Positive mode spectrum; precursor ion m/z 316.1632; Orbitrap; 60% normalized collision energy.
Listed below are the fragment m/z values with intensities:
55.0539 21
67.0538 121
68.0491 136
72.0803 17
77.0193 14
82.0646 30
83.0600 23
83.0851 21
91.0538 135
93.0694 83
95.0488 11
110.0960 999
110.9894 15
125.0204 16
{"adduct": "[M+H]+", "formula": "C15H20F3N3O", "smiles": "Cc1cnn(C2CC3CCC(C2)N3C(=O)CCC(F)(F)F)c1"}
